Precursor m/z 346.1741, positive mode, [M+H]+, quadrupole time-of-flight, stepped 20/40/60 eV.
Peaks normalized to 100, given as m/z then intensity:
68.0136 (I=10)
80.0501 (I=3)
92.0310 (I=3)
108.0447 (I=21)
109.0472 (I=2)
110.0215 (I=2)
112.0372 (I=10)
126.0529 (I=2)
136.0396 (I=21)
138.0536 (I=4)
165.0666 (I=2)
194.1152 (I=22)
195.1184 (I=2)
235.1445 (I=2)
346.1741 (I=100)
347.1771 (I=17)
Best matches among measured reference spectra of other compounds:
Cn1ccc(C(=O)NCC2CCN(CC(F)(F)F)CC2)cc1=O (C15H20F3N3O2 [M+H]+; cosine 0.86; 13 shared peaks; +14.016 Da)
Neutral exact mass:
345.1664
Molecular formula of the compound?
C16H22F3N3O2
Best-matching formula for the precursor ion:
C16H23F3N3O2+
Top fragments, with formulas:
194.1152 C9H15F3N+; 136.0396 C7H6NO2+; 108.0447 C6H6NO+
Structural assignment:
FC(F)(F)CN1CCC(CCNC(=O)c2conc2C2CC2)CC1
